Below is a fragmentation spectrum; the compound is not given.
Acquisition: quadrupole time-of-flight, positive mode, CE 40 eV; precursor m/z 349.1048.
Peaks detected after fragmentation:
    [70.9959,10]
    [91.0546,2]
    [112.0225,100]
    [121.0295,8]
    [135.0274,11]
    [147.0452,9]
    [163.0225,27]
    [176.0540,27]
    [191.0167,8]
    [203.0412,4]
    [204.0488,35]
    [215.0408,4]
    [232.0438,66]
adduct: [M+H]+
formula: C17H20N2O2S2
smiles: Cc1nc(COc2cccc(C(=O)N3CCSC(C)C3)c2)cs1
